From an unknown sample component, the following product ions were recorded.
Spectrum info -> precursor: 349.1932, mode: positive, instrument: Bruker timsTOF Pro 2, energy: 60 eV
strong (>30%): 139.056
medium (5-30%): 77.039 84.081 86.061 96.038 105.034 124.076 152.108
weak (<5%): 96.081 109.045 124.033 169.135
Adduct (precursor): [M+H]+. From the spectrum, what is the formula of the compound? C19H25FN2O3. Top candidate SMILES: COc1ccc(CCC(=O)N2CCC(N3CCCC3=O)CC2)cc1F. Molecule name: 1-{1-[3-(3-fluoro-4-methoxyphenyl)propanoyl]piperidin-4-yl}pyrrolidin-2-one.
